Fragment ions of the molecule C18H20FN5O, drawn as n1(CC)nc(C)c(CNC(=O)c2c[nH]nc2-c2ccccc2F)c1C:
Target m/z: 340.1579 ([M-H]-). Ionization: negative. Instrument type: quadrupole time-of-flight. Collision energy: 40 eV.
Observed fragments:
# Dominant (> 30 %)
161.052 [C9H6FN2-]; 183.044 [C10H5N3O-]; 184.052 [C10H6N3O-]
# Intermediate (5–30 %)
141.045 [C9H5N2-]; 320.153 [C18H18N5O-]
# Minor (≤ 5 %)
186.048 [C10H5FN3-]; 340.158 [C18H19FN5O-]
CCS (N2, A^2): 184.4
